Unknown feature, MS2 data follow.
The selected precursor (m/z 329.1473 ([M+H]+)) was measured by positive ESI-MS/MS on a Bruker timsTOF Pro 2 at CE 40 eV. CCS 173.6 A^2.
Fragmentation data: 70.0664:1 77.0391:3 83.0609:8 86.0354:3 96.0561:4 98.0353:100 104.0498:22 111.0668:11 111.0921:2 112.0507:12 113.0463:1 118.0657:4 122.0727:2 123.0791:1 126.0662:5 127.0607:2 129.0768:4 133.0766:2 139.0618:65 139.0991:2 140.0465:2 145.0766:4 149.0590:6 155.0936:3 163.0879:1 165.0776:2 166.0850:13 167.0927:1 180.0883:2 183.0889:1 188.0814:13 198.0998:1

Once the [M+H]+ adduct is accounted for, M = 329.1473 - 1.0073 = 328.1400 Da.
Tolerance 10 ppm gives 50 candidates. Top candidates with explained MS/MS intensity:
C16H19F3N2O2 +0.5 ppm, 99%
C14H16N8O2 +1.2 ppm, 100%
C11H17FN8O3 -2.3 ppm, 100%
C12H21N6O3P -3.8 ppm, 100%
C18H20N2O4 -7.0 ppm, 98%
Tied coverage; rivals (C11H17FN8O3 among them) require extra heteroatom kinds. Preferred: C14H16N8O2, +1.2 ppm, RDBE 11.
Interpretation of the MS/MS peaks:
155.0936 C6H11N4O+, loss of C8H6N4O
139.0618 C5H7N4O+, loss of C9H10N4O
129.0768 C4H9N4O+, loss of C10H8N4O
112.0507 C4H6N3O+, loss of C10H11N5O
111.0668 C4H7N4+, loss of C10H10N4O2
98.0353 C3H4N3O+, loss of C11H13N5O
Fragments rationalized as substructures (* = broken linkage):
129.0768 *N(C)Cc1n[nH]c(=O)[nH]1
98.0353 *Cc1n[nH]c(=O)[nH]1
Assigned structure CC(C(=O)N(C)Cc1n[nH]c(=O)[nH]1)n1nnc(-c2ccccc2)n1; molecular formula C14H16N8O2.
